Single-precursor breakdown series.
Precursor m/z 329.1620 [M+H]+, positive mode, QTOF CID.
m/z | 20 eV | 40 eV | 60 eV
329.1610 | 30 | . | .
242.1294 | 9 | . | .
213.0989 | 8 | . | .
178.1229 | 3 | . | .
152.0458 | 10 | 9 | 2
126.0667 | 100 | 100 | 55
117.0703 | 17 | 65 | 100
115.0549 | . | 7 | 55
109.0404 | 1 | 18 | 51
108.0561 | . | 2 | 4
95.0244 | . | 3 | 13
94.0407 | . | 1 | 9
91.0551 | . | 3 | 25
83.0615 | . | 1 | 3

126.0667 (C5H8N3O+) rules the low-energy spectrum, and 117.0703 (C9H9+) rules the high-energy one.
Question: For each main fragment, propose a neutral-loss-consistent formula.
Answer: 152.0458 C6H6N3O2+; 126.0667 C5H8N3O+; 117.0703 C9H9+; 115.0549 C9H7+; 109.0404 C5H5N2O+; 95.0244 C4H3N2O+; 91.0551 C7H7+
Question: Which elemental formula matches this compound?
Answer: C17H20N4O3
Question: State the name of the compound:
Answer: 3-(2,3-dihydro-1H-inden-1-yl)-3-(2-hydroxyethyl)-1-(2-methoxypyrimidin-4-yl)urea
Question: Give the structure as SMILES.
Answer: COc1nccc(NC(=O)N(CCO)C2CCc3ccccc32)n1
